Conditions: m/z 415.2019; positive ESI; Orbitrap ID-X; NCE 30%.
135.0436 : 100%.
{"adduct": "[M+H]+", "formula": "C26H26N2O3", "precursor_ion": "C26H27N2O3+", "smiles": "O=C(C(c1ccccc1)c1ccccc1)N1CCN(Cc2ccc3c(c2)OCO3)CC1", "name": "1-[4-(1,3-benzodioxol-5-ylmethyl)piperazin-1-yl]-2,2-diphenylethanone"}
